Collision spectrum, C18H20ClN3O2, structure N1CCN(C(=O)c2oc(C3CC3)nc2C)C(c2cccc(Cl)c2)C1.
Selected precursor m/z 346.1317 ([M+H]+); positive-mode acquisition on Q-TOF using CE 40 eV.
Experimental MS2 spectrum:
strong (>30%): 122.060 [C7H8NO+] 193.097 [C10H13N2O2+] 94.065 [C6H8N+] 150.055 [C8H8NO2+]
medium (5-30%): 329.105 [C18H18ClN2O2+] 124.076 [C7H10NO+]
